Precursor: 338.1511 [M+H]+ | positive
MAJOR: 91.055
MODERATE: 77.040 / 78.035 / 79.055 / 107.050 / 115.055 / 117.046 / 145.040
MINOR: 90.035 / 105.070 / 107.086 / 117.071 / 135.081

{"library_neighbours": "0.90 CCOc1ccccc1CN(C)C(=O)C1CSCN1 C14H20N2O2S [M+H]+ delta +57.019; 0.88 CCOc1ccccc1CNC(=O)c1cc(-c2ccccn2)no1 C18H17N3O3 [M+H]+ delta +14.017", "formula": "C19H19N3O3", "smiles": "C(=O)(NCc1ccccc1OCC)c1c(-c2ccccn2)noc1C", "instrument": "Bruker timsTOF Pro 2", "collision_energy": "60 eV", "ccs": "178.6"}
